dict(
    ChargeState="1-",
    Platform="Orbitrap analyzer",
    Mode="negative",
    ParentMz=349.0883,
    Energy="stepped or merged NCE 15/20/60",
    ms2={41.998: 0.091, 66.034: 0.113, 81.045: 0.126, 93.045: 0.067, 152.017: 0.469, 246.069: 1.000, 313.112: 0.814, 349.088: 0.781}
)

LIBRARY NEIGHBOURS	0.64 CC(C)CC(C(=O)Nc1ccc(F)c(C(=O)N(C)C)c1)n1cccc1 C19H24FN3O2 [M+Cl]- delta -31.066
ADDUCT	[M+Cl]-
CANDIDATE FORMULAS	C15H22O5S (+0.3 ppm), C13H16F2N4O3 (-0.5 ppm), C16H15FN4O2 (+3.2 ppm), C16H18N4OS (-3.9 ppm); 23 CHNOPSFCl formulas within 5 ppm
FORMULA	C16H18N4OS
DIAGNOSTIC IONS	41.998 = cyanate
SMILES	O=C(CC(c1ccsc1)n1cccc1)NCCc1cnc[nH]1
